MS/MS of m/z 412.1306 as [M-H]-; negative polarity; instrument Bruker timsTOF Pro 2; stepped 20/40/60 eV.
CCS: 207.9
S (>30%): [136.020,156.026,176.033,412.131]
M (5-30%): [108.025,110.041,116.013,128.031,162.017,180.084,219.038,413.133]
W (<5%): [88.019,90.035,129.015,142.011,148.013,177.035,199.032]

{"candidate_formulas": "C19H22F3N3O2S (-1.5 ppm), C17H29Cl2NO6 (+1.7 ppm), C16H29ClNO7P (+2.1 ppm), C20H26F2NO2PS (-2.7 ppm), C17H21F6N3S (+4.4 ppm); 168 CHNOPSFCl formulas within 10 ppm", "formula": "C19H22F3N3O2S", "smiles": "O=C(Cn1cccc(C(F)(F)F)c1=O)NCCc1nc(C2CCCCC2)cs1", "name": "N-[2-(4-cyclohexyl-1,3-thiazol-2-yl)ethyl]-2-[2-oxo-3-(trifluoromethyl)-1,2-dihydropyridin-1-yl]acetamide"}
